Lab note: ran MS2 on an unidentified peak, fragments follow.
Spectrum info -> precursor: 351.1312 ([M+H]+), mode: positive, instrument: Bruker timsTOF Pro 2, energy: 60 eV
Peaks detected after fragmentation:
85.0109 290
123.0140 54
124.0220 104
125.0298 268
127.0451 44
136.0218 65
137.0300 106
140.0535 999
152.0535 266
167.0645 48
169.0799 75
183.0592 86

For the [M+H]+ case the neutral comes to 351.1312 - 1.0073 = 350.1239 Da.
Considering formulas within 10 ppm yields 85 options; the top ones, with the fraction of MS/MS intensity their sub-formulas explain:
C16H22N4OS2 +1.2 ppm, 100%
C13H23FN4O2S2 -2.1 ppm, 100%
C15H24ClFN2O2S +2.3 ppm, 100%
C14H27N2O2PS2 -3.5 ppm, 100%
Fragment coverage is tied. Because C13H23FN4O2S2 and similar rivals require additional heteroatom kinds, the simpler C16H22N4OS2 is chosen (+1.2 ppm; RDBE 8).
Sub-formulas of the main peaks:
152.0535 C8H10NS+, loss of C8H13N3OS
140.0535 C7H10NS+, loss of C9H13N3OS
137.0300 C7H7NS+, loss of C9H16N3OS
125.0298 C6H7NS+, loss of C10H16N3OS
124.0220 C6H6NS+, loss of C10H17N3OS
Portions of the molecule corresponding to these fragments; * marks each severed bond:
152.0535 *CCC(CC*)c1nccs1
140.0535 *CCc1csc(CC)n1
125.0298 *Cc1csc(CC)n1
124.0220 *Cc1csc(CC)n1
The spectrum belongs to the C16H22N4OS2 compound CCc1nc(CCNC(=O)N2CCC(c3nccs3)CC2)cs1.
